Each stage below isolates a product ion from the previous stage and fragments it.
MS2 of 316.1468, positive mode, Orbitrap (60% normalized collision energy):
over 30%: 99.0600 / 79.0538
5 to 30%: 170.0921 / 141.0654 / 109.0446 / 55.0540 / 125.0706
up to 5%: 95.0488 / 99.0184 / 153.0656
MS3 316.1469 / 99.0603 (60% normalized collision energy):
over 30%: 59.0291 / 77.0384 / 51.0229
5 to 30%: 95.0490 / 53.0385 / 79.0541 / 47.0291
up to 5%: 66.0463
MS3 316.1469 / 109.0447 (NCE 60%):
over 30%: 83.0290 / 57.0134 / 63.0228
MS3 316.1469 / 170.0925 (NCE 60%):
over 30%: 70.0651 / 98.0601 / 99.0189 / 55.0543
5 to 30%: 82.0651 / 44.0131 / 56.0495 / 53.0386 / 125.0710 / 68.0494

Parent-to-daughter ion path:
C14H20F2N3O3+, minus C8H12FN3O3 gives C6H8F+
C14H20F2N3O3+, minus C7H14FN3O3 gives C7H6F+
C14H20F2N3O3+, minus C7H8F2O gives C7H12N3O2+
Adduct	[M+H]+
Formula	C14H19F2N3O3
Smiles	O=C1NC(=O)C2(CCCN(C(=O)C3CCC(F)(F)CC3)C2)N1
